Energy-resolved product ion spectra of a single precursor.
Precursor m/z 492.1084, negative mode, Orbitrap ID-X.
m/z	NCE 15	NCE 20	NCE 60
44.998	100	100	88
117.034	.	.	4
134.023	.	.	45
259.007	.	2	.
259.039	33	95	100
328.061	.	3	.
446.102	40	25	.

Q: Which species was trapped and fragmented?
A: [M+HCOO]-
Q: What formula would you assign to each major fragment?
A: 446.102 C23H17ClN5O3-; 259.039 C12H8ClN4O-
Q: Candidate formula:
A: C23H18ClN5O3
Q: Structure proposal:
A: O=C(NCCn1ncc2c(=O)n(Cc3cccc(Cl)c3)cnc21)c1cc2ccccc2o1
